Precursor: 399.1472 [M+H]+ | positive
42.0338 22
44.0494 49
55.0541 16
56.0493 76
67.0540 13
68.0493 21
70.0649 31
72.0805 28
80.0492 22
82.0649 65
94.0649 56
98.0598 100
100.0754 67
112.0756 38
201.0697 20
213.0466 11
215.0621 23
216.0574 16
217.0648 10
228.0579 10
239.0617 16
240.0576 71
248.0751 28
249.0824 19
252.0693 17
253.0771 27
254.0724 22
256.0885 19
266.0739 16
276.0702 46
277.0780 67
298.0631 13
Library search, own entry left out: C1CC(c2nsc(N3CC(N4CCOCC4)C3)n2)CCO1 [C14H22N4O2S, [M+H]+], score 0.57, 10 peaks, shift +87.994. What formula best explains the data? C20H19FN4O4. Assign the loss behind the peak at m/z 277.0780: C3H10N2O3. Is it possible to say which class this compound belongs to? Quinoline carboxylic acids. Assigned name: Finafloxacin. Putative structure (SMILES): C1COC2CN(c3c(F)cc4c(=O)c(C(=O)O)cn(C5CC5)c4c3C#N)CC2N1. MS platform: Orbitrap ID-X. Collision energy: NCE 60%.
